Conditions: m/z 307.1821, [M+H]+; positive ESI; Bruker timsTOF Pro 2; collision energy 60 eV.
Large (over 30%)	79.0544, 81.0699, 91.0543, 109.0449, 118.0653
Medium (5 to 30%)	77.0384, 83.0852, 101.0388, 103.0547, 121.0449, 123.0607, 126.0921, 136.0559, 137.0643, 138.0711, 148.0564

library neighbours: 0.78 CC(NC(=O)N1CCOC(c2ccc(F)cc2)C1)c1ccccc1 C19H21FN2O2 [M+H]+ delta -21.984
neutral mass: 306.1744
formula: C17H23FN2O2
precursor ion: C17H24FN2O2+
smiles: NC1CCCC(C(=O)N2CCOC(c3ccccc3F)C2)C1
name: 3-[2-(2-fluorophenyl)morpholine-4-carbonyl]cyclohexan-1-amine
